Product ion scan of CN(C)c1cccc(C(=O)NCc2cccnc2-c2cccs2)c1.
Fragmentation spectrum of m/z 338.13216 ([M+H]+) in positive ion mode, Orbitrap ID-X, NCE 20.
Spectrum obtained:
- >30%: 148.07553 [C9H10NO+] 338.13208 [C19H20N3OS+]
- 5-30%: 174.03719 [C10H8NS+]
- <5%: 162.03714 [C9H8NS+] 242.09581
